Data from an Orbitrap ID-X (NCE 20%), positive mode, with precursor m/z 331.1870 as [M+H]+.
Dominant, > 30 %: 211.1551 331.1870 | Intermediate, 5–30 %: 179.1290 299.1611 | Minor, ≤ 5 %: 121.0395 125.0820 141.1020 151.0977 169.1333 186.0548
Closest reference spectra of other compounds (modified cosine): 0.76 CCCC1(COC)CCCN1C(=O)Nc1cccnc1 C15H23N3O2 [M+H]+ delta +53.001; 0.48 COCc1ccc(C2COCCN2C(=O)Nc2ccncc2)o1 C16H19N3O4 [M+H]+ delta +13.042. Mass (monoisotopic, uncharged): 330.1804. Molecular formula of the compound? C16H22N6O2. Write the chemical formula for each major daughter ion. 299.1611 C15H19N6O+, 211.1551 C10H19N4O+, 179.1290 C9H15N4+, 125.0820 C5H9N4+. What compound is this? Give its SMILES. CCn1c(C(=O)Nc2ccccn2)nnc1N1CCC(OC)CC1.
